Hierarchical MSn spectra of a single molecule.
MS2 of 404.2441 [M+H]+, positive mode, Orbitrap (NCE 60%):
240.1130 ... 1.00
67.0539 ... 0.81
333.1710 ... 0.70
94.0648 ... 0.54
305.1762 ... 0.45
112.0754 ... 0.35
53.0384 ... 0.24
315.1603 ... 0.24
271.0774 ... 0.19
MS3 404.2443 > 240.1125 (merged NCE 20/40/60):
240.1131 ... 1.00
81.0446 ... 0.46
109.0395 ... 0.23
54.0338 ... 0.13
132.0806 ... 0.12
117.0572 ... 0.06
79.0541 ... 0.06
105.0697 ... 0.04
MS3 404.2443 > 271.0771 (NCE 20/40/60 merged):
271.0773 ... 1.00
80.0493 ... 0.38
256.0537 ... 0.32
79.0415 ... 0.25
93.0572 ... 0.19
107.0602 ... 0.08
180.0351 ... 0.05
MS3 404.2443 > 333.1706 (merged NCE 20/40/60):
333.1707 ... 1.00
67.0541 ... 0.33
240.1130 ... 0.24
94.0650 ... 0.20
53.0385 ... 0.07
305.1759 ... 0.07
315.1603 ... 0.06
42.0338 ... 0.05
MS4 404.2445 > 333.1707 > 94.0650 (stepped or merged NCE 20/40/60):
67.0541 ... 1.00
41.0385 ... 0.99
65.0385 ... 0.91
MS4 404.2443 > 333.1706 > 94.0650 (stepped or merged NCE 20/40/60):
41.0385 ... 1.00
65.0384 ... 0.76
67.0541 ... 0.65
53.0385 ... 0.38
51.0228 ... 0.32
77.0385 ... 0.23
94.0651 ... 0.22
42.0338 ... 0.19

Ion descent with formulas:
C24H30N5O+ -(C4H9N)-> C20H21N4O+ -(C14H13N3O)-> C6H8N+
C24H30N5O+ -(C4H9N)-> C20H21N4O+ -(C14H13N3O)-> C6H8N+
formula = C24H29N5O
smiles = C1CCN(c2nccn3nc(-c4ccc(C)cc4C)cc23)CC1C(=O)NCC1CC1
